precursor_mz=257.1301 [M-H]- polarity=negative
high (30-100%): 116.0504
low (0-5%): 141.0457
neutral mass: 258.1368
formula: C15H18N2O2
fragments: 141.0457 C9H5N2-; 116.0504 C8H6N-
name: rac-N-[(1R,2R)-2-methoxycyclopentyl]-1H-indole-2-carboxamide
smiles: COC1CCCC1NC(=O)c1cc2ccccc2[nH]1
instrument: Bruker timsTOF Pro 2
collision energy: 60 eV
ccs: 166.7
